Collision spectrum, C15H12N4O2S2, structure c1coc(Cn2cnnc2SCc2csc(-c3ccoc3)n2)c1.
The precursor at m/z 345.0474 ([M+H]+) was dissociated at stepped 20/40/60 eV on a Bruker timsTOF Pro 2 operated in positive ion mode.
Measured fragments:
strong (>30%): 81.0348 [C5H5O+] 164.0175 [C8H6NOS+] 345.0488 [C15H13N4O2S2+]
medium (5-30%): 244.0434
weak (<5%): 70.9970 94.0297 216.0484
CCS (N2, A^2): 174.8
